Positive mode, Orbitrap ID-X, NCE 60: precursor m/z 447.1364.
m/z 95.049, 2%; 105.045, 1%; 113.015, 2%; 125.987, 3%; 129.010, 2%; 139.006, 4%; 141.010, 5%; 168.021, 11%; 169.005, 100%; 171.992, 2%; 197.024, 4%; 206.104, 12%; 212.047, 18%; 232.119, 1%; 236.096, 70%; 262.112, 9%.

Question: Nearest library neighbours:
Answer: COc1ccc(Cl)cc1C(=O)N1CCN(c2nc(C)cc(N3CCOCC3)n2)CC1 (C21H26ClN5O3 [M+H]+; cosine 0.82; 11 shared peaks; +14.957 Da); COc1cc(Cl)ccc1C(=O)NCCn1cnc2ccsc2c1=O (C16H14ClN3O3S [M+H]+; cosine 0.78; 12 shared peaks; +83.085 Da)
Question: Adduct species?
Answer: [M+H]+
Question: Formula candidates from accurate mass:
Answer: C20H23ClN6O2S (-0.1 ppm), C28H18F4O (-0.6 ppm), C12H18F4N8O6 (+1.3 ppm), C23H24F2N2OS2 (-1.5 ppm), C24H25F2O2PS (+2.3 ppm); 150 CHNOPSFCl formulas within 5 ppm
Question: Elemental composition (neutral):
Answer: C20H23ClN6O2S
Question: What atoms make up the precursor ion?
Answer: C20H24ClN6O2S+
Question: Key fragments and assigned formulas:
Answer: 262.112 C12H16N5S+, 236.096 C10H14N5S+, 212.047 C10H11ClNO2+, 169.005 C8H6ClO2+, 168.021 C8H7ClNO+
Question: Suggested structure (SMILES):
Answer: COc1ccc(Cl)cc1C(=O)NCCn1ncc2c(N3CCCC3)nc(SC)nc21
